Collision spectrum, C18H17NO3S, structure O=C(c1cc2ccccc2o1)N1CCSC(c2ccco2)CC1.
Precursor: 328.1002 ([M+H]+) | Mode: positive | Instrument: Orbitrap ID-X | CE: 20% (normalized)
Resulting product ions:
+ <5%	79.0542 [C6H7+]	205.0321 [C11H9O2S+]
++ 5-30%	116.0165 [C4H6NOS+]	145.0285 [C9H5O2+]	157.0648	131.0492 [C9H7O+]
+++ >30%	107.0491 [C7H7O+]	234.0586 [C12H12NO2S+]
